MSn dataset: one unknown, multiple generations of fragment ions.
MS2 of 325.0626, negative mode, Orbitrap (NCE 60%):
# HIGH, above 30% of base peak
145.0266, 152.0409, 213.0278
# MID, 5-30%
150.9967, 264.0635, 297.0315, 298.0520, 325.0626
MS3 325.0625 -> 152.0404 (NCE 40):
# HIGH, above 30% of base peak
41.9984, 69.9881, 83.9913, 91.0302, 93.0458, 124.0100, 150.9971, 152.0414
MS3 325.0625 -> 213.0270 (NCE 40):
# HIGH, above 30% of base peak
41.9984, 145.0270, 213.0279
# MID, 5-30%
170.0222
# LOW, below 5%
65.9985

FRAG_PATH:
C15H12F3N2OS- -(C8H4F3O)-> C7H8N2S-
Adduct: [M-H]-
Formula: C15H13F3N2OS
Smiles: O=C(Nc1nc2c(s1)CCCC2)c1cccc(C(F)(F)F)c1
